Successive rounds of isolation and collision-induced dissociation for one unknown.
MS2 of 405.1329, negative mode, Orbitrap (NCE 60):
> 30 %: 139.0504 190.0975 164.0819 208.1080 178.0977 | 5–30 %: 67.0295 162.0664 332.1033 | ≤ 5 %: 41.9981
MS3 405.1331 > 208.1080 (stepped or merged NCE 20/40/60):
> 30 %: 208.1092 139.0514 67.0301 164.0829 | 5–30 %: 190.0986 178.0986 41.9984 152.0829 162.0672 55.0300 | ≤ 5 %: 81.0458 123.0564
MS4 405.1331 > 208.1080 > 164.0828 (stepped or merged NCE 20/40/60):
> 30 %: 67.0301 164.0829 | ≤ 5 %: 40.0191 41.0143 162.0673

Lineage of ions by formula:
C19H22ClN4O4- -(C9H8ClNO2)-> C10H14N3O2- -(C2H4O)-> C8H10N3O-
Give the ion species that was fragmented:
[M-H]-
What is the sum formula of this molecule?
C19H23ClN4O4
Predicted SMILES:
CCc1cc(=O)n(CC(=O)Nc2ccc(OC)c(Cl)c2)c(N2CCOCC2)n1
So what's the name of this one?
N-(3-CHLORO-4-METHOXYPHENYL)-2-[4-ETHYL-2-(MORPHOLIN-4-YL)-6-OXO-1,6-DIHYDROPYRIMIDIN-1-YL]ACETAMIDE
